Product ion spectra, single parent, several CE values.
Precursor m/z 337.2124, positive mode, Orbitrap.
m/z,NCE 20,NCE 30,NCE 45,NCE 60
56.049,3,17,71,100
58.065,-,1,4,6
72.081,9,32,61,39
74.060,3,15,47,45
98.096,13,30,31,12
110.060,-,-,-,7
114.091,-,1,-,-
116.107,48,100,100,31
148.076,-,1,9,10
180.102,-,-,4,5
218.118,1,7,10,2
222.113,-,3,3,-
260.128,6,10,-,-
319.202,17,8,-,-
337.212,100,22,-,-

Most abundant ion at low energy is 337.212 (C18H29N2O4+); at high energy it is 56.049 (C3H6N+).
ADDUCT: [M+H]+
FORMULA: C18H28N2O4
SMILES: CCCC(=O)Nc1ccc(OCC(O)CNC(C)C)c(C(C)=O)c1
NAME: acebutolol
